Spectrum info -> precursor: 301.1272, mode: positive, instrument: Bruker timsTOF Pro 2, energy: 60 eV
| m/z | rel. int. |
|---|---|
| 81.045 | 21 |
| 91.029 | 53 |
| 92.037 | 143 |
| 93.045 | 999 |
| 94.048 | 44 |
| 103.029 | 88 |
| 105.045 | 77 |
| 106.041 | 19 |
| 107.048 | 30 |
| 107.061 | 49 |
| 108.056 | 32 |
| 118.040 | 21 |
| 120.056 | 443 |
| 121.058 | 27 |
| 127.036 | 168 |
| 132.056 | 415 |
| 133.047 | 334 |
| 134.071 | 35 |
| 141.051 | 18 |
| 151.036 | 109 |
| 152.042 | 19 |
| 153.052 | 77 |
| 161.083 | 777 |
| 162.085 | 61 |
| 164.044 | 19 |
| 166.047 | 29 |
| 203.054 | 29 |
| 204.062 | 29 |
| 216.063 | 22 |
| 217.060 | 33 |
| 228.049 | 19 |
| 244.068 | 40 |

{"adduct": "[M+H]+", "formula": "C16H14F2N4", "smiles": "Cc1nc(N2CCc3ccc(F)c(F)c3C2)c2cc[nH]c2n1"}
